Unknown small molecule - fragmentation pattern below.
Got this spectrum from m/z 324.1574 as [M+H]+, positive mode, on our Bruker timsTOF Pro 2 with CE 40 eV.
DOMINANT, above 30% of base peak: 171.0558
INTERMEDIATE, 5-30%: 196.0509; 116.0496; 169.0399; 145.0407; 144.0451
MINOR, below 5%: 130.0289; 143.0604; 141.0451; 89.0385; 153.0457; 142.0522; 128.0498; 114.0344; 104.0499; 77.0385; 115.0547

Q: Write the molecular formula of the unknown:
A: C16H17N7O
Q: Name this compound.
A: 1-(1-phenyl-1H-pyrazole-5-carbonyl)-3-(1H-1,2,3,4-tetrazol-5-yl)piperidine
Q: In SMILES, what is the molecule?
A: O=C(c1ccnn1-c1ccccc1)N1CCCC(c2nnn[nH]2)C1
